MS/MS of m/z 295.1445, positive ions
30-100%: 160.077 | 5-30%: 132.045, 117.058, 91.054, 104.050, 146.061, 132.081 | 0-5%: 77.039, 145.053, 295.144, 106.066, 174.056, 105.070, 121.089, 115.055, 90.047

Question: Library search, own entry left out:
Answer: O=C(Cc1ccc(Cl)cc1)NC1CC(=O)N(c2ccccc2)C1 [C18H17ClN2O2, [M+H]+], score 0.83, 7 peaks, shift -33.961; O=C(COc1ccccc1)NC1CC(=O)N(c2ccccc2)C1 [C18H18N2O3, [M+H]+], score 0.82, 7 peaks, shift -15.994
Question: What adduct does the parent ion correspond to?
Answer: [M+H-NH3]+
Question: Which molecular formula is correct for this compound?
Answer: C18H21N3O2
Question: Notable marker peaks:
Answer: 77.039 = phenyl
Question: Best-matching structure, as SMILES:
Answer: CCN(C(=O)CNc1cccc(C)c1C(N)=O)c1ccccc1
Question: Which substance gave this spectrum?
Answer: 2-({[ethyl(phenyl)carbamoyl]methyl}amino)-6-methylbenzamide
Question: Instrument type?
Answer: Bruker timsTOF Pro 2
Question: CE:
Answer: stepped 20/40/60 eV
Question: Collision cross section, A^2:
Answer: 167.7
